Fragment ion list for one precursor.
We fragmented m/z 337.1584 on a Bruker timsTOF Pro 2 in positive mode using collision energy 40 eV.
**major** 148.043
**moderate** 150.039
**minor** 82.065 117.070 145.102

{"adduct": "[M+H]+", "neutral_mass": "336.1508", "formula": "C17H24N2O3S", "smiles": "c1cccc(C2N(C(=O)CN3CCS(=O)(=O)CC3)CC2(C)C)c1", "name": "4-[2-(3,3-dimethyl-2-phenylazetidin-1-yl)-2-oxoethyl]-1lambda6-thiomorpholine-1,1-dione"}
